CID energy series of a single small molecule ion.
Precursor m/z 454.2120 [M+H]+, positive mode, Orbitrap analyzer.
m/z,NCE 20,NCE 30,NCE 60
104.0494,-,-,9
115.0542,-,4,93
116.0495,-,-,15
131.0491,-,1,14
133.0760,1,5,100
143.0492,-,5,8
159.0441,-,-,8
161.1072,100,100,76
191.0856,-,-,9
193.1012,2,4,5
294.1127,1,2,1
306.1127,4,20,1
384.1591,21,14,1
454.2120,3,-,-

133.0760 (C8H9N2+) becomes the base peak at high energy, while 161.1072 (C10H13N2+) holds that role at low energy.
- Interpreted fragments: 384.1591 C25H22NO3+; 306.1127 C19H16NO3+; 161.1072 C10H13N2+; 133.0760 C8H9N2+; 131.0491 C9H7O+; 116.0495 C8H6N+; 115.0542 C9H7+
- Which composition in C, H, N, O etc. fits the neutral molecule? C28H27N3O3
- Translate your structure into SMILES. CCOc1ccc(N2C(=O)C3C(c4ccccc4)N4CCCN4C3(c3ccccc3)C2=O)cc1
